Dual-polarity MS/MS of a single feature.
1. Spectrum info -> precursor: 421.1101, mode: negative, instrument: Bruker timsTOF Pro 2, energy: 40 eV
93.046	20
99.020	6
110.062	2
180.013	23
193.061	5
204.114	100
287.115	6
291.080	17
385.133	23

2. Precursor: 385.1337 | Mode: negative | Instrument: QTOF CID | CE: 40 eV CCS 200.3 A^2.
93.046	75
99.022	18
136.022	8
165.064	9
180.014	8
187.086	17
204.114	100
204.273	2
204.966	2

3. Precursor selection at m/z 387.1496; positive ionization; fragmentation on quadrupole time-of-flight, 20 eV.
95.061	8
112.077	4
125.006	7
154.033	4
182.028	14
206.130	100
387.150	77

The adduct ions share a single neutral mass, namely 386.1407 from 421.1101 as [M+Cl]-; 386.1410 from 385.1337 as [M-H]-; 386.1423 from 387.1496 as [M+H]+.
Formula	C19H22N4O3S
Fragments	from the [M-H]- precursor, 204.114 C11H14N3O-, 180.014 C8H6NO2S-, 136.022 C7H6NS-, 99.022 C3H3N2O2-, 93.046 C5H5N2-
Smiles	Cc1ccc(C(=O)NCC(=O)N2CCC(C(=O)Nc3ccncc3)CC2)s1
Name	1-{2-[(5-methylthiophen-2-yl)formamido]acetyl}-N-(pyridin-4-yl)piperidine-4-carboxamide
